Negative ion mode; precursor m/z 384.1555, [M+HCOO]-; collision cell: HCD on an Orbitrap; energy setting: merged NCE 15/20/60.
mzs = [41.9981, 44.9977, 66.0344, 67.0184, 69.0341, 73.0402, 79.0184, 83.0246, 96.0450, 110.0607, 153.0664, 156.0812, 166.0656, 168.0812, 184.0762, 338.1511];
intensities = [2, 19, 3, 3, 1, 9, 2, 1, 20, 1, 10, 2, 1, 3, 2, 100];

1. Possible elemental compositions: C7H21F4N9S (-1.1 ppm), C12H18FN9O2 (+1.6 ppm), C17H23F2N3S (-2.3 ppm), C19H21N3O3 (-2.9 ppm); 23 CHNOPSFCl formulas within 5 ppm
2. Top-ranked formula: C19H21N3O3
3. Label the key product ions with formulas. 338.1511 C19H20N3O3-; 153.0664 C7H9N2O2-; 96.0450 C5H6NO-; 73.0402 C2H5N2O-; 67.0184 C4H3O-
4. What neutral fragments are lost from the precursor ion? CH2O2 (formic acid from the adduct) to 338.1511
5. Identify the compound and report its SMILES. O=C(CCCc1c[nH]c2ccccc12)NCC(=O)NCc1ccco1
6. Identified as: N-({[(furan-2-yl)methyl]carbamoyl}methyl)-4-(1H-indol-3-yl)butanamide
